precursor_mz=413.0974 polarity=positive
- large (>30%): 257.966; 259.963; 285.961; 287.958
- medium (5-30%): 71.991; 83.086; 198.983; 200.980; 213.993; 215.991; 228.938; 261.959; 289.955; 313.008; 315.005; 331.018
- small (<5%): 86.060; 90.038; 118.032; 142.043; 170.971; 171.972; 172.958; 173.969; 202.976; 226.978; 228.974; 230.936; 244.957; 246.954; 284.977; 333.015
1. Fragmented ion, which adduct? [M+H]+
2. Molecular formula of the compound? C18H22Cl2N4OS
3. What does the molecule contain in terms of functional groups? amide; thioether; benzene ring; aryl chloride
4. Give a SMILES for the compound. O=C(CSc1nnc(-c2ccc(Cl)cc2Cl)n1C1CCCCC1)NCC
5. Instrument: Bruker timsTOF Pro 2
6. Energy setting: 40 eV
7. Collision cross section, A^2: 197.9
